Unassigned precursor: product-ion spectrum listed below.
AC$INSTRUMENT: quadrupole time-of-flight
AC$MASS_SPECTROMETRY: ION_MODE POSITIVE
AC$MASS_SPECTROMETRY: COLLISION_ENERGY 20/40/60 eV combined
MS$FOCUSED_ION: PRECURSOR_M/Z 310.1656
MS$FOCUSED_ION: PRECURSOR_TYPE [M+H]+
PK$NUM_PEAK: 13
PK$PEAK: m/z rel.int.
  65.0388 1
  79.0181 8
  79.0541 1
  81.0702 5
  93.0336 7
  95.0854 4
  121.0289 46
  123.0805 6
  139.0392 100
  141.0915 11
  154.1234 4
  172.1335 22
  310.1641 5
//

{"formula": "C16H23NO5", "smiles": "Cc1oc(CN(C)C(=O)CCC2CCC(C)O2)cc1C(=O)O"}
